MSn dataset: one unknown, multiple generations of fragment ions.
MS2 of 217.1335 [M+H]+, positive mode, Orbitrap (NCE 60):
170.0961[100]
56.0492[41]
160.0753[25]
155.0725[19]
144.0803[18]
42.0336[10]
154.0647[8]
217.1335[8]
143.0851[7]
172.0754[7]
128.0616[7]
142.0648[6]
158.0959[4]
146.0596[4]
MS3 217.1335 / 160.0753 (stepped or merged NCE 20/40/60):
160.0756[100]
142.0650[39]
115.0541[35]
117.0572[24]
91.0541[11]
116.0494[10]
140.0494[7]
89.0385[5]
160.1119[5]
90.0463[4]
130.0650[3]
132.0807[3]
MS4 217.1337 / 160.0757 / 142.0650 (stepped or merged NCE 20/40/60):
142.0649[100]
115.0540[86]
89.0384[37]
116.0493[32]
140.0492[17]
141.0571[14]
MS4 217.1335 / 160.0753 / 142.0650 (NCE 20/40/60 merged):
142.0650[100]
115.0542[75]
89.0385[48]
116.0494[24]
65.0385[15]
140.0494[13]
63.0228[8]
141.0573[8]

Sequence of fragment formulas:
C13H17N2O+, minus C3H7N gives C10H10NO+, minus H2O gives C10H8N+
C13H17N2O+, minus C3H7N gives C10H10NO+, minus H2O gives C10H8N+
Formula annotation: C13H16N2O
Structure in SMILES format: Cc1ccc2c(c1)NC(=O)C21CCNCC1
Name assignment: 6-Methylspiro[indoline-3,4'-piperidin]-2-one
